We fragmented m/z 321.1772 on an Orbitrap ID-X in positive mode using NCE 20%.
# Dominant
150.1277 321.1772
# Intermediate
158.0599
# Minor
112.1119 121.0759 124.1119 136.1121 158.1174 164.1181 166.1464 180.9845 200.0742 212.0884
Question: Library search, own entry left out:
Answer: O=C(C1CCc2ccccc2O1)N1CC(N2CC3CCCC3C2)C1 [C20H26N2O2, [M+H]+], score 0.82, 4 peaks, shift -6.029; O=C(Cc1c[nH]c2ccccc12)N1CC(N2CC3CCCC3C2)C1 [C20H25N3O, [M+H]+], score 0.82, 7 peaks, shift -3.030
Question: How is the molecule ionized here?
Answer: [M+H]+
Question: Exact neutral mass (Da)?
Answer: 320.1700
Question: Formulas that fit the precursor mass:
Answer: C18H22F2N2O (-0.3 ppm), C12H24N4O6 (+1.1 ppm), C14H29N2O2PS (+3.7 ppm), C13H22F6N2 (+3.8 ppm); 13 CHNOPSFCl formulas within 5 ppm
Question: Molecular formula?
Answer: C18H22F2N2O
Question: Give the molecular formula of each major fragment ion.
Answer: 158.0599 C10H8NO+; 150.1277 C10H16N+; 124.1119 C8H14N+
Question: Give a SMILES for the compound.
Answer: O=C(Cc1ccc(F)cc1F)N1CC(N2CC3CCCC3C2)C1
